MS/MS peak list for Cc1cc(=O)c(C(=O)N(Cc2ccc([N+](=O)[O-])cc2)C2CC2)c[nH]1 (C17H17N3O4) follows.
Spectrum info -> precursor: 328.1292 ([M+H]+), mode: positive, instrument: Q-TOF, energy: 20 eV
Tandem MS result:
(136.0401; 100)  (193.0978; 70)  (328.1297; 12)
CCS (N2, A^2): 182.1
